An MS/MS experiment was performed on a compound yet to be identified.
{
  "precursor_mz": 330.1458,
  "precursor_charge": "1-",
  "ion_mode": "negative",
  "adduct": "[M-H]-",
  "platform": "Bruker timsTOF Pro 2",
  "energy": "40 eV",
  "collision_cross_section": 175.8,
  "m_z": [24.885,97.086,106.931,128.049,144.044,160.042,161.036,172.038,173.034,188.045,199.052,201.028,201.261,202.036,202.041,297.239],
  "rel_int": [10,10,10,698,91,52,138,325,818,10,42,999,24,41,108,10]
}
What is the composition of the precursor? C17H20N3O4-
Formula: C17H21N3O4
Equivalents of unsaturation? 9
2D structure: CC(C)(O)C1CCCN1C(=O)Cn1c(=O)[nH]c(=O)c2ccccc21
Record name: 1-{2-[2-(2-hydroxypropan-2-yl)pyrrolidin-1-yl]-2-oxoethyl}-1,2,3,4-tetrahydroquinazoline-2,4-dione
